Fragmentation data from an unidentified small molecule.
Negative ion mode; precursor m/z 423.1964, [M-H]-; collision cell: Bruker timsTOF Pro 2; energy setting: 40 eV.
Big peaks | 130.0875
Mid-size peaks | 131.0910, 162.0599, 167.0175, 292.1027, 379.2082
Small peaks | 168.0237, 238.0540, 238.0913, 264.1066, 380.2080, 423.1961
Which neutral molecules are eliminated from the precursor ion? CO2 (carbon dioxide) to 379.2082. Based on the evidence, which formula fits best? C21H32N2O5S. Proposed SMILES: C(C)(C)CC(NC(=O)CCc1ccc(S(=O)(=O)N2CCCCCC2)cc1)C(=O)O.
